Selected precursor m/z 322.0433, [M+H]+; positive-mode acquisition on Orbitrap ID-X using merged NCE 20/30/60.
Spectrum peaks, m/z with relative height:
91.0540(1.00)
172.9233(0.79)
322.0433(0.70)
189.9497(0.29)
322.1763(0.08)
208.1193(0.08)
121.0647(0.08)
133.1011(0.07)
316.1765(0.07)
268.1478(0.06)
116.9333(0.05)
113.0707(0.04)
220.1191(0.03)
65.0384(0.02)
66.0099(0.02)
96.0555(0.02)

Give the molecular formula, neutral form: C15H16BrNO2
Suggested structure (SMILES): O=C(NCCCCc1ccccc1)c1ccc(Br)o1
